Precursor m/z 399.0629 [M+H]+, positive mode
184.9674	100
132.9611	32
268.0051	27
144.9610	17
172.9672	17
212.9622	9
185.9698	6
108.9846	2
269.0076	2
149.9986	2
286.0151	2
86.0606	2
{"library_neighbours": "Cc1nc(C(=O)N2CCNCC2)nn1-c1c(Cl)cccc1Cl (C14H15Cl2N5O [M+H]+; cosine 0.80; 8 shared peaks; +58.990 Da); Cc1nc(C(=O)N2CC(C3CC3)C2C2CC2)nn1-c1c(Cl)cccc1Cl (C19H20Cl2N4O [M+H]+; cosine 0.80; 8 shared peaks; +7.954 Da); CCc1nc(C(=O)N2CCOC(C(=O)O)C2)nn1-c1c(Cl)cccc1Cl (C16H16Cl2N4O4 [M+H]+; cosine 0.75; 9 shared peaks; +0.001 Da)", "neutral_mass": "398.0549", "formula": "C16H16Cl2N4O4", "groups": "carboxylic acid; amide; benzene ring; morpholine; aryl chloride", "smiles": "c1(Cl)cccc(Cl)c1-n1nc(C(=O)N2CCOCC2C(=O)O)nc1CC", "instrument": "Bruker timsTOF Pro 2", "collision_energy": "60 eV", "ccs": "186.3"}
